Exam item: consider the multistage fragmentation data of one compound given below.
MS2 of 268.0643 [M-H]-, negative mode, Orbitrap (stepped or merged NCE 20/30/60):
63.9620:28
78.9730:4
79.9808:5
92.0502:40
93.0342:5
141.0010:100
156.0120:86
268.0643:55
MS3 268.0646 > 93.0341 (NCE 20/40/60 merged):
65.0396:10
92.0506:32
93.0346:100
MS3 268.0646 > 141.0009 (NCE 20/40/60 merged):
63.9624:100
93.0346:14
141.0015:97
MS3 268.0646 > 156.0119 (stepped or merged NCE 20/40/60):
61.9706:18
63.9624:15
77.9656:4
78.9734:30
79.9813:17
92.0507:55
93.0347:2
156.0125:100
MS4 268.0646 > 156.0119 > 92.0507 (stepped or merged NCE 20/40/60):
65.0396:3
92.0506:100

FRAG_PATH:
C12H14NO4S- -(C6H9NO3S)-> C6H5O-
C12H14NO4S- -(C6H9NO2)-> C6H5O2S-
C12H14NO4S- -(C6H8O2)-> C6H6NO2S- -(O2S)-> C6H6N-
formula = C12H15NO4S
smiles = O=C(O)C1(NS(=O)(=O)c2ccccc2)CCCC1
